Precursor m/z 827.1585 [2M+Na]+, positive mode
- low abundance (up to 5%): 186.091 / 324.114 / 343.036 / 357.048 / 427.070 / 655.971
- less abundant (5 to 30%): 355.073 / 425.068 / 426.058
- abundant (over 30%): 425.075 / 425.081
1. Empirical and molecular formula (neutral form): C17H17F3N2O4S
2. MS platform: Bruker timsTOF Pro 2
3. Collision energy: 40 eV
4. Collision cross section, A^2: 264.4
